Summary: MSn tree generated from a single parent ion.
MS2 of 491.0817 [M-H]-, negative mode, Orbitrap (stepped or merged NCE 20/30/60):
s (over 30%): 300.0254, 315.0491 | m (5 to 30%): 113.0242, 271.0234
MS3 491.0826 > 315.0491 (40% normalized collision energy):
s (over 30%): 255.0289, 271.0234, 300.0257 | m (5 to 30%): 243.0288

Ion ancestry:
C22H19O13- -(C6H8O6)-> C16H11O7-
formula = C22H20O13
name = Isorhamnetin 3-glucuronide
smiles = COc1cc(-c2oc3cc(O)cc(O)c3c(=O)c2OC2OC(C(=O)O)C(O)C(O)C2O)ccc1O
